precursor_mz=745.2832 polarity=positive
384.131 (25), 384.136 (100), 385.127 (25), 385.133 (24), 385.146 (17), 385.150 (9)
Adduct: [2M+Na]+
Formula: C18H23N3O3S
Precursor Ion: C36H46N6NaO6S2+
Instrument: Bruker timsTOF Pro 2
Collision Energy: 20 eV
Ccs: 277.7
